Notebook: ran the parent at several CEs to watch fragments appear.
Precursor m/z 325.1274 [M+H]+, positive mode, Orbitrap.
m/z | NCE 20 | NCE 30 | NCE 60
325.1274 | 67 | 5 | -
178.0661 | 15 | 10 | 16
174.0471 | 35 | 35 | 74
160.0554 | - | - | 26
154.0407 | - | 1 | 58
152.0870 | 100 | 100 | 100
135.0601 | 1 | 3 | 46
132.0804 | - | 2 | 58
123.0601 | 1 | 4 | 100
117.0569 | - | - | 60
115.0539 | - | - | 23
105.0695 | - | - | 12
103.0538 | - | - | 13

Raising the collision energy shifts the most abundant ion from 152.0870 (C9H11FN+) to 123.0601 (C8H8F+).
- Interpreted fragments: 178.0661 C10H9FNO+, 174.0471 C6H6F2N3O+, 160.0554 C10H7FN+, 154.0407 C6H5FN3O+, 152.0870 C9H11FN+, 135.0601 C9H8F+, 132.0804 C9H10N+, 123.0601 C8H8F+
- Proposed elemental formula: C15H15F3N4O
- Structural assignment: O=C(Nc1ccn(CC(F)F)n1)N1CCc2cc(F)ccc2C1
